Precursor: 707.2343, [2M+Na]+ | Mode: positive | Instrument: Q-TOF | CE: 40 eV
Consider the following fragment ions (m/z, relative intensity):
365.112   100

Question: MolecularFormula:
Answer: C18H18N2O5
Question: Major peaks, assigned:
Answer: 365.112 C18H18N2NaO5+
